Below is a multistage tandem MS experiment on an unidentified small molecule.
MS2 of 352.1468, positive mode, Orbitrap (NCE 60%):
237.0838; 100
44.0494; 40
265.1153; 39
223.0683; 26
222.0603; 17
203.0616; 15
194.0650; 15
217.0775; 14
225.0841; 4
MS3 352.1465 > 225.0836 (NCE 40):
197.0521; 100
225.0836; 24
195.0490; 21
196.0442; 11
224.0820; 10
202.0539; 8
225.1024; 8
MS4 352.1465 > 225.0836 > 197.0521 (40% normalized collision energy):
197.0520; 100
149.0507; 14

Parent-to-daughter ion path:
C17H20F2N3O3+ -(C6H9NO2)-> C11H11F2N2O+ -(C2H4)-> C9H7F2N2O+
1. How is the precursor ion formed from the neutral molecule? [M+H]+
2. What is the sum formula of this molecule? C17H19F2N3O3
3. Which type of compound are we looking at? Quinoline carboxylic acids
4. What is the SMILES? CCn1cc(C(=O)O)c(=O)c2cc(F)c(N3CCNC(C)C3)c(F)c21
5. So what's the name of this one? lomefloxacin
